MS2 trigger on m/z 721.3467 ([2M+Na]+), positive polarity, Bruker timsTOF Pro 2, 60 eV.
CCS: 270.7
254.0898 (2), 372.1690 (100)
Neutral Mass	349.1790
Formula	C21H23N3O2
Precursor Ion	C42H46N6NaO4+
Rdbe	12
Groups	amide; benzene ring; pyridine
Smiles	C(CC)(c1ccccc1)N(C(=O)c1coc(-c2cccnc2)n1)C(C)C
